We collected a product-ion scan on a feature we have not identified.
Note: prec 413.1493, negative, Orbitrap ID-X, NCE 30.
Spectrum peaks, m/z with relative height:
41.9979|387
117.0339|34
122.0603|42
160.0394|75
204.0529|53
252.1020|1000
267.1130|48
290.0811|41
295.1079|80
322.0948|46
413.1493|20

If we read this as [M-H]-, the neutral should be 413.1493 + 1.0073 = 414.1566 Da.
5 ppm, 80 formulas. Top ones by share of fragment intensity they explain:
C20H23ClN6O2 -1.3 ppm, 79%
C15H20F2N8O4 -2.4 ppm, 79%
C25H22N2O4 -3.3 ppm, 79%
Fragment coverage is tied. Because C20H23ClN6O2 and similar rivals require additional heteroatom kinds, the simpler C25H22N2O4 is chosen (-3.3 ppm; RDBE 16).
Sub-formulas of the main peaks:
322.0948 C18H14N2O4-, loss of C7H7
295.1079 C17H15N2O3-, loss of C8H6O
290.0811 C18H12NO3-, loss of C7H9NO
267.1130 C16H15N2O2-, loss of C9H6O2
252.1020 C16H14NO2-, loss of C9H7NO2
204.0529 C10H8N2O3-, loss of C15H13O
160.0394 C9H6NO2-, loss of C16H15NO2
122.0603 C7H8NO-, loss of C18H13NO3
41.9979 CNO-, loss of C24H21NO3; cyanate
Substructures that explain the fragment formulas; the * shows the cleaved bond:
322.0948 *C(NC(=O)c1cc2ccccc2o1)C(=O)Nc1cccc(OC)c1
295.1079 *C(=O)NC(Cc1ccccc1)C(=O)Nc1cccc(OC)c1
290.0811 *C(=O)C(Cc1ccccc1)NC(=O)c1cc2ccccc2o1
267.1130 *NC(Cc1ccccc1)C(=O)Nc1cccc(OC)c1
Confirmed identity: EiM08-08779, C25H22N2O4, COc1cccc(NC(=O)C(Cc2ccccc2)NC(=O)c2cc3ccccc3o2)c1
